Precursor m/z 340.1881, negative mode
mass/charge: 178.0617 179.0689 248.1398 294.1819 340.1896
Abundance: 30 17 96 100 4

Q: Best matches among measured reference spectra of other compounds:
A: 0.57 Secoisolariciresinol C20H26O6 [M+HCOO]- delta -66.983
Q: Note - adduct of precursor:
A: [M+HCOO]-
Q: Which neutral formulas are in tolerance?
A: C15H25N3O3 (+1.0 ppm), C8H25N9OS (-1.3 ppm), C12H26FN3O4 (-2.8 ppm), C10H26ClN7O (+3.9 ppm); 13 CHNOPSFCl formulas within 10 ppm
Q: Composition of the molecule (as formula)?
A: C15H25N3O3
Q: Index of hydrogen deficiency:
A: 5
Q: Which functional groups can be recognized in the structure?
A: amide; alcohol; pyrazole
Q: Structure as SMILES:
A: n1(CC)cc(C(=O)NCC2(O)CC(OCC)C2(C)C)cn1
Q: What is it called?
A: N-[(3-ethoxy-1-hydroxy-2,2-dimethylcyclobutyl)methyl]-1-ethyl-1H-pyrazole-4-carboxamide
Q: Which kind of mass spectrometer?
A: Bruker timsTOF Pro 2
Q: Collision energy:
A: 20 eV
Q: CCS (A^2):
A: 198.2
